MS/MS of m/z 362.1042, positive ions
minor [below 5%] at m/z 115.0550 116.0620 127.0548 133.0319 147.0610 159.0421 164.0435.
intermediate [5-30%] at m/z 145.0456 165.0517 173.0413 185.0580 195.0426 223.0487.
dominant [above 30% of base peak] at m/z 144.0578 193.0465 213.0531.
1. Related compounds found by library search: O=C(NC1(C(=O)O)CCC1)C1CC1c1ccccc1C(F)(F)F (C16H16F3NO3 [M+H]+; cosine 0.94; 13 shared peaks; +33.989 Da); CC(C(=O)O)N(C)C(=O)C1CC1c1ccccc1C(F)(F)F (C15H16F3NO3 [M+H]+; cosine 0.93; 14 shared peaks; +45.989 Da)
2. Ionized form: [M+H]+
3. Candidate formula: C16H18F3NO3S
4. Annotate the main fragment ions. 213.0531 C11H8F3O+, 195.0426 C11H6F3+, 185.0580 C10H8F3+, 147.0610 C10H8F+, 133.0319 C5H9O2S+
5. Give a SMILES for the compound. O=C(NC1CCS(=O)(=O)CC1)C1CC1c1ccccc1C(F)(F)F
6. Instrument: Bruker timsTOF Pro 2
7. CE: 40 eV
8. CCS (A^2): 175.1
